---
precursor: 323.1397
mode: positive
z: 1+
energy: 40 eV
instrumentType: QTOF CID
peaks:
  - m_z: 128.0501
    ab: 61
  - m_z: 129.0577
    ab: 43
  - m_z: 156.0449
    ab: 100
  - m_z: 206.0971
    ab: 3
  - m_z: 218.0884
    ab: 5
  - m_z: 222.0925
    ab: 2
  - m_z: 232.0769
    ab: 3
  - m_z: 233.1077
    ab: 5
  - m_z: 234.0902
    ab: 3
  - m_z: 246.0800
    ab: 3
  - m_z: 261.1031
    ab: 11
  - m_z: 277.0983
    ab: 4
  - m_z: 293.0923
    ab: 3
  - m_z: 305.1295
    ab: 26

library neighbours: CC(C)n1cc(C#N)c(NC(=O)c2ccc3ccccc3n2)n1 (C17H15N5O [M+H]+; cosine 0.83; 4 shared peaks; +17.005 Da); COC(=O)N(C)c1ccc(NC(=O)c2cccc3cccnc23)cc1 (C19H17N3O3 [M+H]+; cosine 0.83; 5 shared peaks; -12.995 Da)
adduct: [M+H]+
neutral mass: 322.1317
candidate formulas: C19H18N2O3 (+2.1 ppm), C11H22F4N2O2S (-4.3 ppm), C13H19N6O2P (+5.3 ppm), C17H17F3N2O (+9.7 ppm); 48 CHNOPSFCl formulas within 10 ppm
formula: C19H18N2O3
rdbe: 12
name: N-[4-ethoxy-3-(hydroxymethyl)phenyl]isoquinoline-4-carboxamide
smiles: c1(OCC)ccc(NC(=O)c2cncc3ccccc23)cc1CO
